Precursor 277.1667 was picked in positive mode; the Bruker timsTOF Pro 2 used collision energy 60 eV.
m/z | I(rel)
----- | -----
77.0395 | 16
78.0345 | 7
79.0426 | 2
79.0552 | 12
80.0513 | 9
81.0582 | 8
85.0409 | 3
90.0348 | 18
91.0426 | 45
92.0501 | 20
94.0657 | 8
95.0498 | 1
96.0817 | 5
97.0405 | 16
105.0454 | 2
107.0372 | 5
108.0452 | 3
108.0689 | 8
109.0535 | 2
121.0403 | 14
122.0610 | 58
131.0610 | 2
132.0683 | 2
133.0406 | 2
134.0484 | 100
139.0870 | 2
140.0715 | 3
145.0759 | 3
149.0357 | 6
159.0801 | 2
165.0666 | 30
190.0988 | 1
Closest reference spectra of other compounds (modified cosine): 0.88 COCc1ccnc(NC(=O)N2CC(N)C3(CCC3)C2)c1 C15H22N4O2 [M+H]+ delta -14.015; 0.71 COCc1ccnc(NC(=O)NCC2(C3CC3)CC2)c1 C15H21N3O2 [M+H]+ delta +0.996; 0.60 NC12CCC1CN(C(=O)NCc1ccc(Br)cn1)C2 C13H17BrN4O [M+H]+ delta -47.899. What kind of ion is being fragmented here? [M+H]+. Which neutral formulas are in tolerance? C11H21FN4O3 (-1.3 ppm), C14H20N4O2 (+2.9 ppm), C13H25ClN2O2 (-3.7 ppm), C11H24N4O2S (-9.3 ppm); 9 CHNOPSFCl formulas within 10 ppm. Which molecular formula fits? C14H20N4O2. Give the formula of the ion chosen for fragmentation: C14H21N4O2+. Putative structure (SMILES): COCc1ccnc(NC(=O)N2CC3CCC3(N)C2)c1.
